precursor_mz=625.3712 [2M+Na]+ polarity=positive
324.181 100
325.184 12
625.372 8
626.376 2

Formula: C16H23N5O
Precursor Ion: C32H46N10NaO2+
Instrument: Bruker timsTOF Pro 2
Collision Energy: 20 eV
Ccs: 268.6
